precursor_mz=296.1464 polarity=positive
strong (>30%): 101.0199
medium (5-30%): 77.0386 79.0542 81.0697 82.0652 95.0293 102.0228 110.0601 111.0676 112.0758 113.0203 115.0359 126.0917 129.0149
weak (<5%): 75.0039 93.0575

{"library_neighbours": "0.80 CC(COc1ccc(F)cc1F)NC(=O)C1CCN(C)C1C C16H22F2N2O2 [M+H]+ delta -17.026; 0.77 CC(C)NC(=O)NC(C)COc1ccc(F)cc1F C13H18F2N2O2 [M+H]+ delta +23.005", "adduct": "[M+H]+", "candidate_formulas": "C11H25N3O2S2 (+1.0 ppm), C16H19F2NO2 (+2.5 ppm), C13H26ClNO2S (+6.3 ppm); 22 CHNOPSFCl formulas within 10 ppm", "formula": "C16H19F2NO2", "precursor_ion": "C16H20F2NO2+", "diagnostic_ions": "77.0386 = phenyl", "smiles": "C#CCC(C)(C)C(=O)NC(C)COc1ccc(F)cc1F", "name": "N-[1-(2,4-difluorophenoxy)propan-2-yl]-2,2-dimethylpent-4-ynamide", "instrument": "Bruker timsTOF Pro 2", "collision_energy": "60 eV", "ccs": "166.0"}
